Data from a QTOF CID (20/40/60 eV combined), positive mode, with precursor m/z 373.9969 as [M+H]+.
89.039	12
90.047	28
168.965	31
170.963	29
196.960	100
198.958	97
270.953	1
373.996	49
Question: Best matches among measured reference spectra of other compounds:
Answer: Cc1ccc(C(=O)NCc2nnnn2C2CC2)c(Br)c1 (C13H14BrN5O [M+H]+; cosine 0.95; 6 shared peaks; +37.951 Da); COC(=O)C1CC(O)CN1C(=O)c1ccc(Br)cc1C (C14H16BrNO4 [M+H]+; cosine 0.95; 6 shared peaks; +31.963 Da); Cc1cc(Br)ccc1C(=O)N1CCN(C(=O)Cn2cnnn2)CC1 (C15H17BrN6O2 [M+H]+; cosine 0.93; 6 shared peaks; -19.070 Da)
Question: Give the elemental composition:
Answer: C16H12BrN3OS
Question: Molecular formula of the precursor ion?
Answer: C16H13BrN3OS+
Question: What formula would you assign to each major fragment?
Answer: 196.960 C8H6BrO+; 168.965 C7H6Br+; 90.047 C7H6+; 89.039 C7H5+
Question: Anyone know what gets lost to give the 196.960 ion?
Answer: C8H7N3S
Question: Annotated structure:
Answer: Cc1ccc(C(=O)Nc2nc(-c3ccccc3)ns2)c(Br)c1
